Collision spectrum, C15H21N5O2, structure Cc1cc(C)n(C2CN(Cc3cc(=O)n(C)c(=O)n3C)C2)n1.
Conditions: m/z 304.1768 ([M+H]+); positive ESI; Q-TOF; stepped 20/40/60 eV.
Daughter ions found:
304.178 (100)
208.109 (44)
182.093 (28)
179.083 (5)
153.066 (11)
151.087 (16)
141.066 (43)
139.087 (18)
135.092 (8)
125.072 (24)
123.092 (62)
123.056 (5)
122.060 (5)
120.044 (5)
109.077 (7)
97.076 (40)
96.045 (6)
94.066 (10)
84.045 (7)
82.065 (8)
Collision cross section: 175.8
